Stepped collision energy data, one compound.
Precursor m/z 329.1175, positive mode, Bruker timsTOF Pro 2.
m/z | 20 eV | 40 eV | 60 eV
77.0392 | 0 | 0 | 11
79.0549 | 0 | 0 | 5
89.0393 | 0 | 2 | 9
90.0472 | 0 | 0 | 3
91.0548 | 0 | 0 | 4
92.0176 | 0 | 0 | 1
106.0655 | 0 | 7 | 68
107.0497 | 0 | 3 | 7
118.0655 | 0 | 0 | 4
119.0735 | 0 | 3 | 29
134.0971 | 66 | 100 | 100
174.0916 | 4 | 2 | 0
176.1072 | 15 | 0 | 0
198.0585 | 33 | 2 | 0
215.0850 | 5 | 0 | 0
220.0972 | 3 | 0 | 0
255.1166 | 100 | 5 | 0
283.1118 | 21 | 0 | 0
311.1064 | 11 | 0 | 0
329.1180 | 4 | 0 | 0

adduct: [M+H]+
fragments: 311.1064 C14H19N2O4S+; 283.1118 C13H19N2O3S+; 255.1166 C12H19N2O2S+; 198.0585 C9H12NO2S+; 176.1072 C11H14NO+; 106.0655 C7H8N+; 77.0392 C6H5+
formula: C14H20N2O5S
smiles: CCNS(=O)(=O)c1ccc(CNC(=O)C(C)(C)C(=O)O)cc1
